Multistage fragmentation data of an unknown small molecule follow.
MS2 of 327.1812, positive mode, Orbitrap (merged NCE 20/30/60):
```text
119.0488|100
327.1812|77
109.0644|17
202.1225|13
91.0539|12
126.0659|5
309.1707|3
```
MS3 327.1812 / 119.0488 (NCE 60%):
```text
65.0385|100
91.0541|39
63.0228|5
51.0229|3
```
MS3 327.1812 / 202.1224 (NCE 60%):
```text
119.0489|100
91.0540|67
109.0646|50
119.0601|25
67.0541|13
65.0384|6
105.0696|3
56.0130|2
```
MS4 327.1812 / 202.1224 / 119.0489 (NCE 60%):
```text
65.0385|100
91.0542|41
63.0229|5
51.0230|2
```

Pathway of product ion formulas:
C18H23N4O2+, minus C10H16N4O gives C8H7O+
C18H23N4O2+, minus C5H7N3O gives C13H16NO+, minus C5H9N gives C8H7O+
ADDUCT: [M+H]+
FORMULA: C18H22N4O2
SMILES: COc1cc(NC2CCN(C(=O)c3cccc(C)c3)CC2)ncn1
